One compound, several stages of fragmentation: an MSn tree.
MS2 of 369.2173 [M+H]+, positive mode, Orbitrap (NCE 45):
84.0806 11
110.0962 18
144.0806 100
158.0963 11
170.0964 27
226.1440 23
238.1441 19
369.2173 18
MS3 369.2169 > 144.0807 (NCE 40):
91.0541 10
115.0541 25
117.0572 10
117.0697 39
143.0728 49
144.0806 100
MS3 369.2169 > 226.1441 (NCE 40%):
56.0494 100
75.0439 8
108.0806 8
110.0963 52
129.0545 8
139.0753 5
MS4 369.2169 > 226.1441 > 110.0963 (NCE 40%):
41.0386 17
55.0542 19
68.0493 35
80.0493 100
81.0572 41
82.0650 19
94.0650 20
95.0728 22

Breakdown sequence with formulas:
C22H29N2O3+ -(C12H19NO3)-> C10H10N+
C22H29N2O3+ -(C10H9N)-> C12H20NO3+ -(C5H8O3)-> C7H12N+
formula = C22H28N2O3
class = Alkaloids and derivatives / Corynanthean-type alkaloids
smiles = COC(=O)C(=COC)C1CC2c3[nH]c4ccccc4c3CCN2CC1CC
name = Hirsutine
